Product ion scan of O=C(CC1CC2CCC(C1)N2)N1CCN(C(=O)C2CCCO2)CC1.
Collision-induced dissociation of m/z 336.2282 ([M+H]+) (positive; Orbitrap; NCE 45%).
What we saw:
major [> 30 %]: 152.1075 [C9H14NO+]
moderate [5–30 %]: 152.0824,185.1290 [C9H17N2O2+]
